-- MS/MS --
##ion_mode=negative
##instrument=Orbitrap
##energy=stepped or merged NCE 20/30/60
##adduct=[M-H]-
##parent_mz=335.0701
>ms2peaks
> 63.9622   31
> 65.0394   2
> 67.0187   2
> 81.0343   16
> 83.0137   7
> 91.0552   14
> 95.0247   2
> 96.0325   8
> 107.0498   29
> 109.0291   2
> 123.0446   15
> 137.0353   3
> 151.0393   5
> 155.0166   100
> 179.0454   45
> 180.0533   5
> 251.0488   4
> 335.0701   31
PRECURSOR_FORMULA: C15H15N2O5S-
What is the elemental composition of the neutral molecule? C15H16N2O5S
Name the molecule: N'-(3-acetyl-4-hydroxy-6-methyl-2H-pyran-2-ylidene)-4-methylbenzenesulfonohydrazide
Resolved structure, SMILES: CC(=O)c1c(NNS(=O)(=O)c2ccc(C)cc2)oc(C)cc1=O
